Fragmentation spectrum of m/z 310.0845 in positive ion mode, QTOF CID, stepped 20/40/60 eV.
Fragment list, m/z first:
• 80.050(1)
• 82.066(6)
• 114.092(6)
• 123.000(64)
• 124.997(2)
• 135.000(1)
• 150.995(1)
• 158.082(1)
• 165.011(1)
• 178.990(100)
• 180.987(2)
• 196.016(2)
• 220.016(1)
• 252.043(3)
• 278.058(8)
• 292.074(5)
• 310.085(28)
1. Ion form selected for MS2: [M+H]+
2. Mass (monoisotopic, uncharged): 309.0768
3. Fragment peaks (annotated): 278.058 C14H13ClNO3+, 178.990 C9H4ClO2+, 123.000 C7H4Cl+
4. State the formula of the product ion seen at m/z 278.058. C14H13ClNO3+
5. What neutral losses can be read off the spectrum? CH4O (methanol) to 278.058
6. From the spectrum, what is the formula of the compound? C15H16ClNO4
7. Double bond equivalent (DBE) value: 8
8. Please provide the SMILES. COC1CC(CO)N(C(=O)c2oc3ccccc3c2Cl)C1
